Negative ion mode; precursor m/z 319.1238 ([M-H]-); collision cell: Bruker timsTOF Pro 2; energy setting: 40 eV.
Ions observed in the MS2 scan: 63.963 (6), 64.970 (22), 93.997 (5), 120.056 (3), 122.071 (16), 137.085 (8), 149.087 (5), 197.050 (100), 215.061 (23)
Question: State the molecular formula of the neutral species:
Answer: C15H20N4O2S
Question: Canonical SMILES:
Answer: Cn1c(CNS(=O)(=O)CCc2ccccc2)nnc1C1CC1
Question: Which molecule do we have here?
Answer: N-[(5-cyclopropyl-4-methyl-4H-1,2,4-triazol-3-yl)methyl]-2-phenylethane-1-sulfonamide
